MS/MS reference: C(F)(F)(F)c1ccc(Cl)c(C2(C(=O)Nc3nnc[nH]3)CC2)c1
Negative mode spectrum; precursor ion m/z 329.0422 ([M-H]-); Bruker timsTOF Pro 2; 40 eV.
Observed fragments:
strong [over 30%]: 238.049
medium [5 to 30%]: 210.053; 293.066; 225.043
weak [up to 5%]: 109.011; 294.073; 150.035
Ion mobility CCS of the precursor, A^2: 169.2
